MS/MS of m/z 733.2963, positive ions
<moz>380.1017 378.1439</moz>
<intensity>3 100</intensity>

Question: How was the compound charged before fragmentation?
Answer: [2M+Na]+
Question: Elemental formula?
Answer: C19H21N3O4
Question: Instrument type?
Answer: Bruker timsTOF Pro 2
Question: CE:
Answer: 20 eV
Question: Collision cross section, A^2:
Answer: 254.9
